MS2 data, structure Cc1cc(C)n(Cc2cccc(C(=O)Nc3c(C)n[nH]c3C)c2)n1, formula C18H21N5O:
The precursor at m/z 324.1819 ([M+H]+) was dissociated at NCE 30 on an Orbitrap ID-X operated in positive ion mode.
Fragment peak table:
big peaks: m/z 136.0501 [C6H6N3O+]
mid-size peaks: m/z 118.0409 119.0487 [C8H7O+] 213.1020 [C13H13N2O+] 228.1128 [C13H14N3O+] 231.1126 324.1817 [C18H22N5O+]
small peaks: m/z 105.0694 211.0863 [C13H11N2O+]
